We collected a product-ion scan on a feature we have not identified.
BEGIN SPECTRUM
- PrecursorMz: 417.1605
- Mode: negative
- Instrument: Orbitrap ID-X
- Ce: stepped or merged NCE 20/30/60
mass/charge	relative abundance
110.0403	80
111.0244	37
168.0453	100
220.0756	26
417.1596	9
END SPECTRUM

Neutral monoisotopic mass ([M-H]-): 417.1605 + 1.0073 = 418.1678 Da
80 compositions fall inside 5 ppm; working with C25H23FN2O3 (-3.6 ppm; RDBE 15).
What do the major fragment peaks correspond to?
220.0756 C15H10NO-, loss of C10H12FNO2
168.0453 C11H6NO-, loss of C14H16FNO2
Result: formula C25H23FN2O3, SMILES COc1ccc(C(CNC(=O)COc2ccc(F)cc2)c2c[nH]c3ccccc23)cc1
